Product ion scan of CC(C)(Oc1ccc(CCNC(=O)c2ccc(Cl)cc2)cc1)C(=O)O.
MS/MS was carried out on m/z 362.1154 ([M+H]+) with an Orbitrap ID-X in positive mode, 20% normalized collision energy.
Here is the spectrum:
moz = [362.1147, 344.1038, 316.1097, 276.0787, 207.1016, 189.0910, 178.1229, 161.0961, 138.9944, 121.0647, 87.0439, 69.0334]
intensity = [5, 4, 85, 76, 13, 4, 3, 20, 100, 41, 5, 4]
label = ["C19H21ClNO4+", "C19H19ClNO3+", "C18H19ClNO2+", "C15H15ClNO2+", "C12H15O3+", "C12H13O2+", "C11H16NO+", "C11H13O+", "C7H4ClO+", "C8H9O+", "C4H7O2+", "C4H5O+"]
